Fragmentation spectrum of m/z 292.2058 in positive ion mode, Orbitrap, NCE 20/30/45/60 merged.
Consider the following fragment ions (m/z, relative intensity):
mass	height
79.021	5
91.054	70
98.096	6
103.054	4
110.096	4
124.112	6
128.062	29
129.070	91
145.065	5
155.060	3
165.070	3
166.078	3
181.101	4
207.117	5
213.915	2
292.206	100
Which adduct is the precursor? [M+H-H2O]+. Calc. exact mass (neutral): 309.2093. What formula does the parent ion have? C21H26N+. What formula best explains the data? C21H27NO. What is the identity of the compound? Diphenidol. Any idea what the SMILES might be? OC(CCCN1CCCCC1)(c1ccccc1)c1ccccc1.
